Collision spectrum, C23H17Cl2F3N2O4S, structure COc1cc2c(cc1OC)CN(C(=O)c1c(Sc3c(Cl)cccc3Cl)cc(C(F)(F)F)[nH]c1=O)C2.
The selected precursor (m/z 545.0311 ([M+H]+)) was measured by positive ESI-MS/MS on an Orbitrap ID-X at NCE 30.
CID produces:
180.102:100 365.937:23 181.086:7 383.948:5 178.087:3 151.075:3 153.091:2
